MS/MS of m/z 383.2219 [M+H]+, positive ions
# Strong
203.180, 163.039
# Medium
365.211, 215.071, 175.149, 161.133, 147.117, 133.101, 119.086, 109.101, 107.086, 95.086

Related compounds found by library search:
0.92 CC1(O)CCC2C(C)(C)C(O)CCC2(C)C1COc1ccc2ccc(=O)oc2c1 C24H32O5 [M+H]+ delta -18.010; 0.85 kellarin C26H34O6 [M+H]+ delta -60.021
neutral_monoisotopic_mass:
382.2144
Possible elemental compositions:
C24H30O4 (+0.6 ppm), C12H31ClN10S (+1.0 ppm), C17H27FN6O3 (+4.6 ppm); 25 CHNOPSFCl formulas within 5 ppm
Chemical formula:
C24H30O4
Formula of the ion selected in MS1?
C24H31O4+
Which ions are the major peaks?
203.180 C15H23+; 163.039 C9H7O3+; 109.101 C8H13+
Substructures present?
alcohol, benzene ring
Resolved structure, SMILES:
c1c(OCC2C(=C)CCC3C(C)(C)C(O)CCC23C)ccc2ccc(=O)oc12
Proposed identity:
Gummosin
MS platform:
Orbitrap ID-X
Collision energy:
NCE 20
